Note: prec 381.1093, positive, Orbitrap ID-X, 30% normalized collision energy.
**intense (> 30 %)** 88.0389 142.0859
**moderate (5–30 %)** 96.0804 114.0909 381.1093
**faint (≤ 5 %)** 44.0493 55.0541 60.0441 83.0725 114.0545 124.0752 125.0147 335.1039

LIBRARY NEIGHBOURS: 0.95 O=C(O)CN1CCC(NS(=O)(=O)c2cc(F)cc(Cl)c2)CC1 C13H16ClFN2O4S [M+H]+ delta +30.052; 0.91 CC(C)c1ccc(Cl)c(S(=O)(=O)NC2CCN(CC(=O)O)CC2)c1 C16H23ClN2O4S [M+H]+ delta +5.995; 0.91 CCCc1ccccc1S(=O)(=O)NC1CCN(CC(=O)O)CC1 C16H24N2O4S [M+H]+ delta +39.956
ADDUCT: [M+H]+
CANDIDATE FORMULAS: C15H19F3N2O4S (+0.7 ppm), C21H20N2OS2 (+0.8 ppm), C12H24Cl2F2N4OS (+1.1 ppm), C10H14F2N8O6 (+4.2 ppm), C12H27Cl2FN4S2 (-4.7 ppm); 83 CHNOPSFCl formulas within 5 ppm
FORMULA: C15H19F3N2O4S
PRECURSOR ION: C15H20F3N2O4S+
NEUTRAL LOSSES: CH2O2 (formic acid (or H2O + CO)) to 335.1039
RDBE: 6
SMILES: Cc1cc(C(F)(F)F)ccc1S(=O)(=O)NC1CCN(CC(=O)O)CC1
